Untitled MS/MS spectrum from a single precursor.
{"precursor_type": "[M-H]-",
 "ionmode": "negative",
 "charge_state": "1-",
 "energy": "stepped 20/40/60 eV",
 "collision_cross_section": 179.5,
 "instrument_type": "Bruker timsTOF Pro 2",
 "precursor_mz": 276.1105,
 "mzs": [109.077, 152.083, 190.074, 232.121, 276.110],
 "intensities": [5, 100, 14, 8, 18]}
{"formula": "C12H15N5O3", "groups": "carboxylic acid; amide; pyrazole", "smiles": "CC(C)n1ccc(C(=O)Nc2ccn(CC(=O)O)n2)n1"}
